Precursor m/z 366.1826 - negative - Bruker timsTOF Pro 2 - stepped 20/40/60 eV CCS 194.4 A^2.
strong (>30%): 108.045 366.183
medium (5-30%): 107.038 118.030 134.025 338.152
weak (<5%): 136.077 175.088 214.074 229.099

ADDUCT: [M-H]-
NEUTRAL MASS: 367.1896
NEUTRAL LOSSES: C2H4 (ethylene) to 338.152
FORMULA: C21H25N3O3
SMILES: CCOc1ccccc1NC(=O)C(C)Nc1cccc(N2CCCC2=O)c1
